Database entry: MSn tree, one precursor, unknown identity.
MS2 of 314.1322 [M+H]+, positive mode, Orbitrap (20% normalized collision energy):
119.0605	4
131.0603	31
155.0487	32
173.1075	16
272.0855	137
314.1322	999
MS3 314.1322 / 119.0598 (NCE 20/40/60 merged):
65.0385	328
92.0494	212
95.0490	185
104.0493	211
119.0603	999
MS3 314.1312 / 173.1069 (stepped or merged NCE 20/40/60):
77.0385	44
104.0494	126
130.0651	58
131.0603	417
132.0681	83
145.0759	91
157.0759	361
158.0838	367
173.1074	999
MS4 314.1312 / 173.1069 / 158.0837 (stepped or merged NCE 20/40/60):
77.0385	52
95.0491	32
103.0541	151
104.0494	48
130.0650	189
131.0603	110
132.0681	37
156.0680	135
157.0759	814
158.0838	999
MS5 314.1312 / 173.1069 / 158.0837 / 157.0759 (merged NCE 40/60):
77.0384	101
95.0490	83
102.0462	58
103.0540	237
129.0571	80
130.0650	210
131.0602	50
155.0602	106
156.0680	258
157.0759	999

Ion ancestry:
C17H20N3OS+, minus C10H13NOS gives C7H7N2+
C17H20N3OS+, minus C6H7NOS gives C11H13N2+, minus CH3 gives C10H10N2+, minus H gives C10H9N2+
Formula	C17H19N3OS
Smiles	Cc1ccc(C(=O)NCc2ccc3c(c2)ncn3C(C)C)s1
Name	5-METHYL-N-{[1-(PROPAN-2-YL)-1H-1,3-BENZODIAZOL-5-YL]METHYL}THIOPHENE-2-CARBOXAMIDE
